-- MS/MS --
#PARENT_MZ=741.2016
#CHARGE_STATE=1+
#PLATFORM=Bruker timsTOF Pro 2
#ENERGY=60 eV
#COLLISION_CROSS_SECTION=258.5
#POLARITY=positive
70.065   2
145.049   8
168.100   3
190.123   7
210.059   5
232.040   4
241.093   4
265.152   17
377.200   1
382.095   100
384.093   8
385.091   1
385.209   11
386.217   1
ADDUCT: [2M+Na]+
NEUTRAL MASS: 359.1052
FORMULA: C16H17N5O3S
PRECURSOR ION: C32H34N10NaO6S2+
FRAGMENTS: 382.095 C16H17N5NaO3S+
SMILES: Cc1cc(-c2noc(C3CCCN3S(=O)(=O)c3ccccc3)n2)n[nH]1
NAME: 5-[(2R)-1-(benzenesulfonyl)pyrrolidin-2-yl]-3-(5-methyl-1H-pyrazol-3-yl)-1,2,4-oxadiazole
